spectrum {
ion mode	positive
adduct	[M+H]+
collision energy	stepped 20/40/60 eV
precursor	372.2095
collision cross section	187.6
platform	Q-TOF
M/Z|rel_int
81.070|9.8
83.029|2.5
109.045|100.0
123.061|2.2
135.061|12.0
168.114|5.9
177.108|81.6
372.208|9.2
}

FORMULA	C21H26FN3O2
FRAGMENTS	177.108 C12H14F+; 135.061 C9H8F+; 109.045 C7H6F+
SMILES	Cc1noc(C2CCN(C(=O)C3(c4cccc(F)c4)CCCCC3)CC2)n1
